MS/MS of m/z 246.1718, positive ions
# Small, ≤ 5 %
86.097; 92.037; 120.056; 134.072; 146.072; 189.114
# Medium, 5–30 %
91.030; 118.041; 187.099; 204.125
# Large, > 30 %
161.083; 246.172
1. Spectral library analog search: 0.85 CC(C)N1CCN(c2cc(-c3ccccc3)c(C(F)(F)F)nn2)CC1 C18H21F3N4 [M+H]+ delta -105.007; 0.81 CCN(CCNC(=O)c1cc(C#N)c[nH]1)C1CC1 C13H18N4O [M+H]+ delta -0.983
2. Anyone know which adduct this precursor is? [M+H]+
3. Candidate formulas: C13H19N5 (+1.9 ppm), C10H20FN5O (-2.7 ppm), C12H24ClN3 (-5.5 ppm), C12H23NO4 (+7.4 ppm)
4. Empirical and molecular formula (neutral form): C13H19N5
5. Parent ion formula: C13H20N5+
6. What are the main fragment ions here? 204.125 C10H14N5+, 187.099 C10H11N4+, 161.083 C8H9N4+, 118.041 C6H4N3+, 91.030 C5H3N2+
7. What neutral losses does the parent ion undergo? C3H6 (propene) to 204.125
8. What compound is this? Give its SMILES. Cc1nc(C#N)cc(N2CCN(C(C)C)CC2)n1
9. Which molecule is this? 2-methyl-6-[4-(propan-2-yl)piperazin-1-yl]pyrimidine-4-carbonitrile
10. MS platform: Bruker timsTOF Pro 2
11. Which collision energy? 20/40/60 eV combined
12. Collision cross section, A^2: 167.6
